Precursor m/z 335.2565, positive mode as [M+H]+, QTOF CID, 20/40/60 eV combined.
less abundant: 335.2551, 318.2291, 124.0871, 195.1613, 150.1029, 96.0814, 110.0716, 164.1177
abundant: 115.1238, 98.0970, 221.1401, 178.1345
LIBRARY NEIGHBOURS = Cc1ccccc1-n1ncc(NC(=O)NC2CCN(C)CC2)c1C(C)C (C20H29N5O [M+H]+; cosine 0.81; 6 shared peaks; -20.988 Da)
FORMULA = C17H30N6O
FRAGMENTS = 221.1401 C11H17N4O+, 115.1238 C6H15N2+, 98.0970 C6H12N+
SMILES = Cc1cc(N2CCCC(NC(=O)N3CCCCC3CN)C2)n(C)n1
